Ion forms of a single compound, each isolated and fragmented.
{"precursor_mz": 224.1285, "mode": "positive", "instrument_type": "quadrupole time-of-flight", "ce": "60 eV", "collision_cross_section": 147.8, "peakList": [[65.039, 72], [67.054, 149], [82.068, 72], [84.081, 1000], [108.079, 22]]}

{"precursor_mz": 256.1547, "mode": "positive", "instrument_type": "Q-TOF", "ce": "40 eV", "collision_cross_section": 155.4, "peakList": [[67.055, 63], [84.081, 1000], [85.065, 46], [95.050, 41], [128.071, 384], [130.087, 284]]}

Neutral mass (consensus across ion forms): 255.1474 from 224.1285 as [M+H-CH3OH]+, 255.1474 from 256.1547 as [M+H]+
Give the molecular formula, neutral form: C13H21NO4. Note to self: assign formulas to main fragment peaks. from the [M+H]+ precursor, 130.087 C6H12NO2+, 128.071 C6H10NO2+, 85.065 C5H9O+, 84.081 C5H10N+, 67.055 C5H7+. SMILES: COC1(CC(=O)N2CCCCC2C(=O)O)CCC1.
